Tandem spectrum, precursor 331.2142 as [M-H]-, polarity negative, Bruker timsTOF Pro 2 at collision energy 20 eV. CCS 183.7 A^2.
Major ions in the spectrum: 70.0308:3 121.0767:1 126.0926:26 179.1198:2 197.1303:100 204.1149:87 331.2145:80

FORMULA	C18H28N4O2
GROUPS	amide, pyrazole
SMILES	c12n[nH]c(CNC(=O)CCNC(=O)C3CCCCC3)c1CCCC2
